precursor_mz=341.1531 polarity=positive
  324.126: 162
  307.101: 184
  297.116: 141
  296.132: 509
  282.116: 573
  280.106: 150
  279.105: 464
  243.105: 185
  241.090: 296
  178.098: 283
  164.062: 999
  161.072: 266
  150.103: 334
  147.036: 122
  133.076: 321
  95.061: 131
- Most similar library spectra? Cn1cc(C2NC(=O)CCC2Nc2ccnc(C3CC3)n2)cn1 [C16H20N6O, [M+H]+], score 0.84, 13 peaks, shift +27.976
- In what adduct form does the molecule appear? [M+H]+
- Formula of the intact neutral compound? C17H17FN6O
- NEUTRAL_LOSSES: CH3NO (formamide (or NH3 + CO)) to 296.132
- Give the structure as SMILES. C1CC(=O)NC(c2ccnn2C)C1Nc1ncnc2ccc(F)cc12
- Instrument: Bruker timsTOF Pro 2
- CE: 40 eV
- CCS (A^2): 178.6
